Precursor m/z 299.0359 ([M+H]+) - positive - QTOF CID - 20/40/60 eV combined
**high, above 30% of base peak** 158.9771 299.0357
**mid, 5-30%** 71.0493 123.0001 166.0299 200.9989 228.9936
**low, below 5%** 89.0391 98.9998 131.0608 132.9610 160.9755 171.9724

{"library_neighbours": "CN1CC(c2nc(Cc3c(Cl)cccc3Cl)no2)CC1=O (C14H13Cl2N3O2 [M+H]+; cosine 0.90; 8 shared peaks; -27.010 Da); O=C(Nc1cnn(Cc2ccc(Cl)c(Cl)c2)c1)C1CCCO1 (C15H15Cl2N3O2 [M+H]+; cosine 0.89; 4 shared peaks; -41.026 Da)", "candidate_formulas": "C9H12F6S2 (+0.5 ppm), C9H5ClF2N8 (-2.5 ppm), C13H12Cl2N2O2 (+3.5 ppm), C10H8FN4O4P (+6.4 ppm); 71 CHNOPSFCl formulas within 10 ppm", "formula": "C13H12Cl2N2O2", "rdbe": "8", "groups": "benzene ring, aryl chloride", "smiles": "c1(Cl)cccc(Cl)c1Cc1noc(C2CCCO2)n1"}
